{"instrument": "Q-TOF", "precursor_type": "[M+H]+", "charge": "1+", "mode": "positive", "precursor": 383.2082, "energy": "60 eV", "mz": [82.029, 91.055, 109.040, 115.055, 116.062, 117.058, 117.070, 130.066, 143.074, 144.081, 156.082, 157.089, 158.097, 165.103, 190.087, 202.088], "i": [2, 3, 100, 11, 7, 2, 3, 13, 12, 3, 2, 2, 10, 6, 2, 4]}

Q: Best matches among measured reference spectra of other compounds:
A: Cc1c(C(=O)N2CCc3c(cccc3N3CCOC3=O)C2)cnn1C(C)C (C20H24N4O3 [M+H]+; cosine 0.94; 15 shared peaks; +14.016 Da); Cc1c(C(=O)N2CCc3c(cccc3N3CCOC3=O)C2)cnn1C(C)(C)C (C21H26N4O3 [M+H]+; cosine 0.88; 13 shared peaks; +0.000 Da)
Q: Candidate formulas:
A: C21H26N4O3 (+1.1 ppm), C21H34O2S2 (+2.4 ppm), C21H29ClF2N2 (+5.7 ppm), C14H31FN6OS2 (+6.4 ppm), C19H25F3N4O (+7.5 ppm); 60 CHNOPSFCl formulas within 10 ppm
Q: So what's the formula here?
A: C21H26N4O3
Q: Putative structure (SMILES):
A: Cc1c(C(=O)N2CCc3c(cccc3N3CCOC3=O)C2)cnn1CC(C)C
